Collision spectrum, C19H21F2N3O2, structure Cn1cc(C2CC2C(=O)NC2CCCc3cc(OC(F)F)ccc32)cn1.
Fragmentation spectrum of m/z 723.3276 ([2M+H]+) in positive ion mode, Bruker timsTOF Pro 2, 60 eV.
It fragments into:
121.077 40
342.161 100 C19H21FN3O2+
